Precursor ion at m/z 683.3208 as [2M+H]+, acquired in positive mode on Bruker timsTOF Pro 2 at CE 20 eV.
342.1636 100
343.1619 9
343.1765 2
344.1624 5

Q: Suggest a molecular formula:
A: C19H23N3OS
Q: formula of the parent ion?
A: C38H47N6O2S2+
Q: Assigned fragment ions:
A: 342.1636 C19H24N3OS+
